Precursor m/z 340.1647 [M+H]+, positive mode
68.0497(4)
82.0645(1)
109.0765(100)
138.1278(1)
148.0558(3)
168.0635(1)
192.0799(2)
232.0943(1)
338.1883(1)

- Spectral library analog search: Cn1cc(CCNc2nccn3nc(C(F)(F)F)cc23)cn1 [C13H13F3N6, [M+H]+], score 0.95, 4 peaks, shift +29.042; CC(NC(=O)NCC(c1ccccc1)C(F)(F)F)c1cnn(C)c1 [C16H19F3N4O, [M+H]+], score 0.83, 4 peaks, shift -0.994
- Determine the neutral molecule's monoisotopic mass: 339.1558
- What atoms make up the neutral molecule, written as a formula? C17H20F3N3O
- Annotation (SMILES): Cc1n[nH]c(C)c1CN1CCOC(c2ccccc2C(F)(F)F)C1
- MS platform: Bruker timsTOF Pro 2
- Energy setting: 40 eV
- Collision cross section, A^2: 258.2
